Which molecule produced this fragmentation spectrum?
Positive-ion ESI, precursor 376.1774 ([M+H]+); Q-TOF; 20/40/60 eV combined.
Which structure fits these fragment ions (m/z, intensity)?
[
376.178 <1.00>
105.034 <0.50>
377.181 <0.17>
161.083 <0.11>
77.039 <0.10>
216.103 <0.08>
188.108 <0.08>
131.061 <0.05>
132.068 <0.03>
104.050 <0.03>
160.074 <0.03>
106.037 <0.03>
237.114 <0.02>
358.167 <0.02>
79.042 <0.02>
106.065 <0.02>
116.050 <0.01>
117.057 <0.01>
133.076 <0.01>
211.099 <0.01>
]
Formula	C21H21N5O2
Smiles	O=C(Nc1cc(-c2ccncc2)n[nH]1)C1CCN(C(=O)c2ccccc2)CC1
Name	1-benzoyl-N-[3-(pyridin-4-yl)-1H-pyrazol-5-yl]piperidine-4-carboxamide
